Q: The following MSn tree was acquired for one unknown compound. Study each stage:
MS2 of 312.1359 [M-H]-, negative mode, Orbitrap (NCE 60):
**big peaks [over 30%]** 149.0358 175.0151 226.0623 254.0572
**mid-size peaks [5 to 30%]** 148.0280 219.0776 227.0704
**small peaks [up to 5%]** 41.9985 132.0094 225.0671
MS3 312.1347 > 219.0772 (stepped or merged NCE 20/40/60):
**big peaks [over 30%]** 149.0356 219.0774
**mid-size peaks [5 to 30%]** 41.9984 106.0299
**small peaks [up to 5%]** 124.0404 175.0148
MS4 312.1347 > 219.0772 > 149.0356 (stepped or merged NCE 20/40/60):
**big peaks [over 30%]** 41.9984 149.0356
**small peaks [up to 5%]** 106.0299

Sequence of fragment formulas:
C17H18N3O3- -(C6H7N)-> C11H11N2O3-
Q: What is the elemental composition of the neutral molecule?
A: C17H19N3O3
Q: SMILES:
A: c1(C(=O)Nc2ccc(NC(=O)C(C)C)c(OC)c2)cccnc1
